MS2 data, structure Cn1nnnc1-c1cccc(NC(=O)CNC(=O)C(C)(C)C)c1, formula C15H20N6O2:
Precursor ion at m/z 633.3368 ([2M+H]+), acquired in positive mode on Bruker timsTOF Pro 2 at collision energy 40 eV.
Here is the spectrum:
114.0918 77 C6H12NO+
133.0762 32 C8H9N2+
142.0872 323 C7H12NO2+
176.0940 999 C8H10N5+
233.1151 335 C10H13N6O+
317.1726 377 C15H21N6O2+
Ion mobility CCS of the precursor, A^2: 244.1
